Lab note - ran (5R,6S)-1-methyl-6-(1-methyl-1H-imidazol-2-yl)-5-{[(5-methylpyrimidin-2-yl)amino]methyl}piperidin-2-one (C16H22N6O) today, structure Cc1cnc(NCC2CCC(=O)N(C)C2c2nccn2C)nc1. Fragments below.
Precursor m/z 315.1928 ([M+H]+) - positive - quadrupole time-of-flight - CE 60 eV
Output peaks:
* Mz=163.0876 | rel=0.10 | assignment=C9H11N2O+
* Mz=135.0926 | rel=0.42 | assignment=C8H11N2+
* Mz=133.0770 | rel=0.22 | assignment=C8H9N2+
* Mz=124.0766 | rel=0.13 | assignment=C7H10NO+
* Mz=122.0726 | rel=1.00 | assignment=C6H8N3+
* Mz=121.0771 | rel=0.56 | assignment=C7H9N2+
* Mz=120.0689 | rel=0.13 | assignment=C7H8N2+
* Mz=119.0612 | rel=0.06 | assignment=C7H7N2+
* Mz=107.0610 | rel=0.07 | assignment=C6H7N2+
* Mz=106.0528 | rel=0.05 | assignment=C6H6N2+
* Mz=96.0815 | rel=0.29 | assignment=C6H10N+
* Mz=95.0609 | rel=0.25 | assignment=C5H7N2+
* Mz=93.0456 | rel=0.28 | assignment=C5H5N2+
* Mz=83.0611 | rel=0.07 | assignment=C4H7N2+
* Mz=81.0577 | rel=0.05 | assignment=C5H7N+
* Mz=80.0501 | rel=0.07 | assignment=C5H6N+
Ion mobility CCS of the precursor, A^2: 173.4
